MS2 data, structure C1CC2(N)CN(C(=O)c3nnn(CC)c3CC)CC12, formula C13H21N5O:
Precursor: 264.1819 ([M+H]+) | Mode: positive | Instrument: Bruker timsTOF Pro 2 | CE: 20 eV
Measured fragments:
96.0818:0.199 "C6H10N+"|124.0766:0.144 "C7H10NO+"|126.0922:0.102 "C7H12NO+"|149.0719:0.220|152.0824:0.281 "C7H10N3O+"|169.1091:0.100 "C7H13N4O+"|175.1240:0.239|191.1186:0.152|204.1251:0.121 "C10H14N5+"|246.1719:0.202 "C13H20N5+"|247.1580:0.239 "C13H19N4O+"|264.1823:1.000 "C13H22N5O+"
